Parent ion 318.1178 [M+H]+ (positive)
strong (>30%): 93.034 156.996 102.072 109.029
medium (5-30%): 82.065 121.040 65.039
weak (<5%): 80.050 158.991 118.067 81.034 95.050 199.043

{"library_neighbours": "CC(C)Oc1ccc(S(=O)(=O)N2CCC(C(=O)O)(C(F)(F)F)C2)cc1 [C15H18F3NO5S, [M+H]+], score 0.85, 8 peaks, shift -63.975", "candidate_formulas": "C14H20FNO4S (+2.6 ppm), C7H15ClF3N9 (+4.5 ppm), C11H18F3NO6 (+6.0 ppm), C10H13F6N5 (+9.5 ppm), C7H12F5N9 (-9.6 ppm); 46 CHNOPSFCl formulas within 10 ppm", "formula": "C14H20FNO4S", "precursor_ion": "C14H21FNO4S+", "smiles": "CC(C)Oc1ccc(S(=O)(=O)N2CC(F)CC2CO)cc1", "name": "[(2S,4S)-4-fluoro-1-[4-(propan-2-yloxy)benzenesulfonyl]pyrrolidin-2-yl]methanol", "instrument": "Bruker timsTOF Pro 2", "collision_energy": "40 eV", "ccs": "170.7"}
